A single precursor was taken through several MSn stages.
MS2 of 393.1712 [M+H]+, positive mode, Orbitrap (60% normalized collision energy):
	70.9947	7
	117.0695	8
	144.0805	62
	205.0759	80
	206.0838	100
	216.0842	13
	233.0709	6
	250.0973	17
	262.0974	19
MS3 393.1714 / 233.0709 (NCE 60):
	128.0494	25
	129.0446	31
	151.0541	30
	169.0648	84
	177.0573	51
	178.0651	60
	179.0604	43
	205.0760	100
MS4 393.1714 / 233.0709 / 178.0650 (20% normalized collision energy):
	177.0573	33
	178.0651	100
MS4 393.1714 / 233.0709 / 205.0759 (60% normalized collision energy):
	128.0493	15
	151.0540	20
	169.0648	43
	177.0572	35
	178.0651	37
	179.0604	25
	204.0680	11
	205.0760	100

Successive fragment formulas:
C25H21N4O+, minus C10H12N2 gives C15H9N2O+, minus C2HNO gives C13H8N+
C25H21N4O+, minus C10H12N2 gives C15H9N2O+, minus CO gives C14H9N2+
- Provide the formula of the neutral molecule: C25H20N4O
- Deduced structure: O=C(NCCc1c[nH]c2ccccc12)c1cc(-c2ccncc2)nc2ccccc12
